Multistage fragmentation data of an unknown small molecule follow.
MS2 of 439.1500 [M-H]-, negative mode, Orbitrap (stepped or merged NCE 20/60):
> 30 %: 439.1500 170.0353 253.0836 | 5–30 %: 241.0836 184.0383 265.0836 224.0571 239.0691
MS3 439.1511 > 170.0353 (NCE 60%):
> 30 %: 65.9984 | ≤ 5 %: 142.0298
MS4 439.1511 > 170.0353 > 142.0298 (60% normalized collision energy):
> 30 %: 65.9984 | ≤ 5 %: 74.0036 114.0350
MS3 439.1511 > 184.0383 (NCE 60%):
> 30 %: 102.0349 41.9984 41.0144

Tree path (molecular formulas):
C22H18F3N6O- -(C13H13N5O)-> C9H5F3N-
1. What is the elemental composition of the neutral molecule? C22H19F3N6O
2. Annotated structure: c12ccccc1c(=O)[nH]nc2-c1nnc(N2CCC(c3ccc(C(F)(F)F)cc3)C2)n1C
